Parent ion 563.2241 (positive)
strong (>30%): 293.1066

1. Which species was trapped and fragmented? [2M+Na]+
2. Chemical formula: C16H15FN2O
3. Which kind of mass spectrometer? Bruker timsTOF Pro 2
4. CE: 20/40/60 eV combined
5. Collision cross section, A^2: 237.8
